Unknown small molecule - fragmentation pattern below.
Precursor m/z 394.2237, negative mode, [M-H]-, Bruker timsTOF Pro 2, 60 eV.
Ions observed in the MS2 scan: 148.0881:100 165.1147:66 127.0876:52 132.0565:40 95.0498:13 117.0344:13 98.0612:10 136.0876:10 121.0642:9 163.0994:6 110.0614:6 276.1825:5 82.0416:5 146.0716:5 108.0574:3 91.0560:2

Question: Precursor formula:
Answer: C22H28N5O2-
Question: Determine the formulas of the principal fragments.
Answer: 165.1147 C8H13N4-; 148.0881 C8H10N3-; 132.0565 C7H6N3-; 127.0876 C6H11N2O-; 95.0498 C6H7O-
Question: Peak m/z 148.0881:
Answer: C8H10N3-
Question: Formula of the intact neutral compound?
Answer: C22H29N5O2
Question: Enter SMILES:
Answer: Cc1nc(C2CCCCN2C(=O)C2CCCN(C(=O)Cc3ccccc3)C2)n[nH]1
Question: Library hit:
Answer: 1-{3-[2-(5-methyl-1H-1,2,4-triazol-3-yl)piperidine-1-carbonyl]piperidin-1-yl}-2-phenylethan-1-one
